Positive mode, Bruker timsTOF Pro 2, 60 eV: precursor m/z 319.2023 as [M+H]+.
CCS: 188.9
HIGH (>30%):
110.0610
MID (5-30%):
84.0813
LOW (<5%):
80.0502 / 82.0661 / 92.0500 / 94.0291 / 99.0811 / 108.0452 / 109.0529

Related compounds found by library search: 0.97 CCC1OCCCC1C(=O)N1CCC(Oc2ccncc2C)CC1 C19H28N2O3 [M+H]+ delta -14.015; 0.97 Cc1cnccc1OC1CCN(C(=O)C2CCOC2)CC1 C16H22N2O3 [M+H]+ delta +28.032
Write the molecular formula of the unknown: C18H26N2O3
The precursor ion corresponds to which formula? C18H27N2O3+
Proposed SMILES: C1CN(C(=O)C2CCCOC2C)CCC1Oc1ccncc1C
